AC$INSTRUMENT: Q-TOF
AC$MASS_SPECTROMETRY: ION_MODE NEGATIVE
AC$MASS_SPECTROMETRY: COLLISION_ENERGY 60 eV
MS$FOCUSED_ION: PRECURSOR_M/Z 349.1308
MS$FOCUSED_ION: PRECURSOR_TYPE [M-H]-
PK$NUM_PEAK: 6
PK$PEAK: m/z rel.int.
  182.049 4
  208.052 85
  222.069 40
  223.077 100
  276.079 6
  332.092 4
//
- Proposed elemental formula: C19H18N4O3
- Molecular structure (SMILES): Cn1c(=O)[nH]c2ncc(-c3cccc(C(=O)NC4C5COCC54)c3)cc21
